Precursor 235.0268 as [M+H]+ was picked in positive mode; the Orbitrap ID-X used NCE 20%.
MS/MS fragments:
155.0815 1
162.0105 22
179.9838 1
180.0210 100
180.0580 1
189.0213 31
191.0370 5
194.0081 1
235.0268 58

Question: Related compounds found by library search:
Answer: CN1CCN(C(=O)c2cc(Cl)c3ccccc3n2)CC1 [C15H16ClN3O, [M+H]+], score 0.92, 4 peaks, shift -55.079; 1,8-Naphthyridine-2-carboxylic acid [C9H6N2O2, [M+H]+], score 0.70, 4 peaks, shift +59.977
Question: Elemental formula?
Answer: C11H7ClN2O2
Question: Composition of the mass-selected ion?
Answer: C11H8ClN2O2+
Question: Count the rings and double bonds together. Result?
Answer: 9
Question: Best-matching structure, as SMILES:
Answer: O=C(O)c1cc(-c2ccccc2Cl)ncn1
Question: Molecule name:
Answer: 6-(2-chlorophenyl)pyrimidine-4-carboxylic acid
